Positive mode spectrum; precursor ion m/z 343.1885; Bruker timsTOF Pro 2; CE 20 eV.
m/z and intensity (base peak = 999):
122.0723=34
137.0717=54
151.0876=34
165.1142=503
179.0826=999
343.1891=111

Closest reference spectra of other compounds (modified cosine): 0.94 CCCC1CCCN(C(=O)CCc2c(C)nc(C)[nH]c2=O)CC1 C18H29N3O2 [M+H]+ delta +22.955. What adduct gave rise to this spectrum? [M+H]+. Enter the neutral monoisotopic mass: 342.1804. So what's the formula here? C17H22N6O2. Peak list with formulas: 179.0826 C9H11N2O2+; 165.1142 C8H13N4+; 137.0717 C7H9N2O+. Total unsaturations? 10. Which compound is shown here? 2,6-dimethyl-5-{3-oxo-3-[4-(pyrimidin-2-yl)piperazin-1-yl]propyl}-3,4-dihydropyrimidin-4-one. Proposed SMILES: Cc1nc(C)c(CCC(=O)N2CCN(c3ncccn3)CC2)c(=O)[nH]1.
